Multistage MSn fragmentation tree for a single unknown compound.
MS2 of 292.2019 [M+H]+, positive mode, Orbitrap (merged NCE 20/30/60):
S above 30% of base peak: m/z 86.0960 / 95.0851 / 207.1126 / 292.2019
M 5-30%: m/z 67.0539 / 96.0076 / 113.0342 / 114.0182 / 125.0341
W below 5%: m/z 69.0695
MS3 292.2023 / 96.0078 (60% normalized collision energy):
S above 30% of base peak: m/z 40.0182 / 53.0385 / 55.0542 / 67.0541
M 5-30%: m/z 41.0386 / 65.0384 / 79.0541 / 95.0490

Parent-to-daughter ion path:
C16H26N3O2+, minus C12H24N2 gives C4H2NO2+
{"formula": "C16H25N3O2", "smiles": "O=C(NCC1(N2CCCCC2)CCCCC1)c1ccon1"}
